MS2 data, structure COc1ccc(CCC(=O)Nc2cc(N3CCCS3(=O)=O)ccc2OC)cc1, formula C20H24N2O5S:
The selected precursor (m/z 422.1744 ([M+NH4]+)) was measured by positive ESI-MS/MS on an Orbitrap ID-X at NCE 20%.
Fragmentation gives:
m/z 105.0697 : 2, 121.0647 : 8, 179.1179 : 3, 243.0795 : 100, 313.1545 : 9, 383.1290 : 3, 405.1472 : 43.
